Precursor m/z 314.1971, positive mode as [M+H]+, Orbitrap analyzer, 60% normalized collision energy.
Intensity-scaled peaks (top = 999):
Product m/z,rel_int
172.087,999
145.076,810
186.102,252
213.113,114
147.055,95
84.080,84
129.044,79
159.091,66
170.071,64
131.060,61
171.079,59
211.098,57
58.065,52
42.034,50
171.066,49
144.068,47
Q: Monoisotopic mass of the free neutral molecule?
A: 313.1903
Q: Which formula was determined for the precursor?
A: C17H24N5O+
Q: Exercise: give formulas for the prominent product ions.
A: 213.113 C12H13N4+; 186.102 C11H12N3+; 172.087 C10H10N3+
Q: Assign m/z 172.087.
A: C10H10N3+
Q: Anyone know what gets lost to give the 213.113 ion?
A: C5H11NO
Q: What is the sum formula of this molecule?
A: C17H23N5O
Q: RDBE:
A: 9
Q: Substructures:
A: tertiary amine, aniline nitrogen, benzene ring, piperazine, morpholine
Q: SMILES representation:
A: c1cccc2nc(N3CCN(C)CC3)c(N3CCOCC3)nc12
